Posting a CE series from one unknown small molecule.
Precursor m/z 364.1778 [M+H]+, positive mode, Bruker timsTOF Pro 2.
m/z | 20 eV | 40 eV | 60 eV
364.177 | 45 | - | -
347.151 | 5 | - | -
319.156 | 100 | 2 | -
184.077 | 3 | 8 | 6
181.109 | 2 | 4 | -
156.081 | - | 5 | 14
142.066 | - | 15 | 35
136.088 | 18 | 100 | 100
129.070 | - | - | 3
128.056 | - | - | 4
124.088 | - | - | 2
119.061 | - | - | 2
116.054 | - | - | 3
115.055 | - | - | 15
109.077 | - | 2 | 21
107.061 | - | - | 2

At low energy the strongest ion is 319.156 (C19H19N4O+), but at high energy 136.088 (C7H10N3+) outgrows it.
Formula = C20H21N5O2
Smiles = Cn1ncc2c1CCN(C(=O)CCc1cncc3ccccc13)C2C(N)=O
